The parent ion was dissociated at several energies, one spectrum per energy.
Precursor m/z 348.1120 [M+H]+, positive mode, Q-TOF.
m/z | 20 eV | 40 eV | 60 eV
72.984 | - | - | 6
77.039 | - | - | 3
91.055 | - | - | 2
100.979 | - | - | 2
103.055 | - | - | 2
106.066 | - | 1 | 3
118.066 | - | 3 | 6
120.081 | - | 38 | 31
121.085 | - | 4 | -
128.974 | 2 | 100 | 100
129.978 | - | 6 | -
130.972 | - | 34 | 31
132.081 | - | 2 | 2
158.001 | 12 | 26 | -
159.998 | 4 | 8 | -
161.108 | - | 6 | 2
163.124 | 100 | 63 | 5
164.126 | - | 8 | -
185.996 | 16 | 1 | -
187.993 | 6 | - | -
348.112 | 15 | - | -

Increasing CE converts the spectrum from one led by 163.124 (C10H15N2+) to one led by 128.974 (C5H2ClO2+).
Question: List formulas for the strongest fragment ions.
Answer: 185.996 C7H5ClNO3+; 163.124 C10H15N2+; 158.001 C6H5ClNO2+; 128.974 C5H2ClO2+; 120.081 C8H10N+
Question: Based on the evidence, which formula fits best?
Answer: C17H18ClN3O3
Question: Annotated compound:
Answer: 5-chloro-N-[2-oxo-2-(4-phenylpiperazin-1-yl)ethyl]furan-2-carboxamide
Question: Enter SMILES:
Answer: O=C(NCC(=O)N1CCN(c2ccccc2)CC1)c1ccc(Cl)o1
